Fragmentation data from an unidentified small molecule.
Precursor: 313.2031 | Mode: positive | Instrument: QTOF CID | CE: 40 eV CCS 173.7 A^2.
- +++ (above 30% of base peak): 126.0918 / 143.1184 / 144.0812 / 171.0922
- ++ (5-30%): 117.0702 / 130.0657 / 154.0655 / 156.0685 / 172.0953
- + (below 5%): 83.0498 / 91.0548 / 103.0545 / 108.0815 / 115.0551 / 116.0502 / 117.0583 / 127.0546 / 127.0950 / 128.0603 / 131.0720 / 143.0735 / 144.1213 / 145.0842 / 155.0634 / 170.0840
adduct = [M+H]+
neutral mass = 312.1950
precursor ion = C18H25N4O+
fragments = 171.0922 C11H11N2+; 156.0685 C10H8N2+; 154.0655 C11H8N+; 143.1184 C7H15N2O+; 126.0918 C7H12NO+
formula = C18H24N4O
rdbe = 9
groups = amide; tertiary amine; benzene ring; piperidine; pyrazole
smiles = Cc1cccc(-c2[nH]ncc2CN2CCCC(CC(N)=O)C2)c1
name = 2-(1-{[5-(3-methylphenyl)-1H-pyrazol-4-yl]methyl}piperidin-3-yl)acetamide
